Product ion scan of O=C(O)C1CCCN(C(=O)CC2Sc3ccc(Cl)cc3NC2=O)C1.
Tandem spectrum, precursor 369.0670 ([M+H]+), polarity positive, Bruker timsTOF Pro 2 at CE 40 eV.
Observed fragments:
below 5% | 84.081 183.999
5-30% | 112.076 130.086 169.983 211.995 221.978 239.988
above 30% of base peak | 197.978
Collision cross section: 181.6
